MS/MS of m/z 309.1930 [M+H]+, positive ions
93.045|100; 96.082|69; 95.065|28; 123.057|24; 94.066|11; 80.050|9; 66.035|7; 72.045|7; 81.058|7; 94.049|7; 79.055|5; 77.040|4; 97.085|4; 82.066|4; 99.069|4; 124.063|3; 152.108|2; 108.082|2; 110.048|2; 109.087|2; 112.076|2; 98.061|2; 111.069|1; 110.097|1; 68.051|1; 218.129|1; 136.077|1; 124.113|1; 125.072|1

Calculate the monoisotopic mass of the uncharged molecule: 308.1848
Formula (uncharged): C15H24N4O3
Which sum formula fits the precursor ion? C15H25N4O3+
Product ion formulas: 123.057 C6H7N2O+; 96.082 C6H10N+; 93.045 C5H5N2+
Putative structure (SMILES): COc1nccnc1CN1CCCC(O)(CC(=O)N(C)C)C1
Instrument: Bruker timsTOF Pro 2
Collision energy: 60 eV
CCS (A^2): 173.9
